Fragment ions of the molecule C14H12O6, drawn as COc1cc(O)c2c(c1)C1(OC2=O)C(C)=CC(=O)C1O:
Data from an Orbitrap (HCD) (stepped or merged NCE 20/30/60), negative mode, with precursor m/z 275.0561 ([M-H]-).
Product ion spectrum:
**> 30 %** 203.0342 [C11H7O4-]; 218.0575 [C12H10O4-]; 231.0652 [C13H11O4-]; 275.0548 [C14H11O6-]
**5–30 %** 159.0448 [C10H7O2-]; 160.0527 [C10H8O2-]; 175.0396 [C10H7O3-]; 180.0423 [C9H8O4-]; 188.0473 [C11H8O3-]; 189.0188 [C10H5O4-]; 195.0656 [C10H11O4-]; 203.0705 [C12H11O3-]; 204.0419 [C11H8O4-]; 216.0419 [C12H8O4-]; 219.0654 [C12H11O4-]; 247.0601 [C13H11O5-]
